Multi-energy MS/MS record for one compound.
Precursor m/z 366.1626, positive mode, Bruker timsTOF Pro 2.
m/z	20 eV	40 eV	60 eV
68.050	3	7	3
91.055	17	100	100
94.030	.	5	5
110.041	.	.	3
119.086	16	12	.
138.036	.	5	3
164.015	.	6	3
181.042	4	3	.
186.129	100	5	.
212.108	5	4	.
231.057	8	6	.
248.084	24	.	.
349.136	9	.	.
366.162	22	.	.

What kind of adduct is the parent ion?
[M+H]+
Peak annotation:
248.084 C12H11FN3O2+
What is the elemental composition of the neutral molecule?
C21H20FN3O2
Annotated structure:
CC(Cc1ccccc1)n1cccc1C(=O)Nc1ccc(F)c(C(N)=O)c1
